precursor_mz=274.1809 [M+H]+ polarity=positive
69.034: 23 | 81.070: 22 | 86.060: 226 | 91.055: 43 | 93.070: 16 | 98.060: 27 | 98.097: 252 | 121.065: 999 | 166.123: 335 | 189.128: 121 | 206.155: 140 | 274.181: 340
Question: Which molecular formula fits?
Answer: C17H23NO2
Question: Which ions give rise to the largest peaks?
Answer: 206.155 C13H20NO+; 166.123 C10H16NO+; 121.065 C8H9O+; 98.097 C6H12N+; 86.060 C4H8NO+
Question: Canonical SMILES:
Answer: C1(C(=O)NCC2(c3ccccc3OC)CCCC2)CC1
Question: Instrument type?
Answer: Bruker timsTOF Pro 2
Question: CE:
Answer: 20 eV
Question: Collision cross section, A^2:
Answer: 161.4
